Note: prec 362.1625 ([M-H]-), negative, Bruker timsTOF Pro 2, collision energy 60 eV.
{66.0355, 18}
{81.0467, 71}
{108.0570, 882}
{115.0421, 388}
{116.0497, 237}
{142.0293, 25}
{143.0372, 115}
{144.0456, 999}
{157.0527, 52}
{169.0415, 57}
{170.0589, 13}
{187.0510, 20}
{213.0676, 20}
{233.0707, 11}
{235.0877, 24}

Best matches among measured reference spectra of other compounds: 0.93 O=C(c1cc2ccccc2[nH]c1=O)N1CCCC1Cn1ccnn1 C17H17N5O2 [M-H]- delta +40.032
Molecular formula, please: C20H21N5O2
Any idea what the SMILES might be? O=C(c1cc2ccccc2[nH]c1=O)N1CCCC1Cn1cc(C2CC2)nn1
Which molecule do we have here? 3-[(2S)-2-[(4-cyclopropyl-1H-1,2,3-triazol-1-yl)methyl]pyrrolidine-1-carbonyl]-1,2-dihydroquinolin-2-one
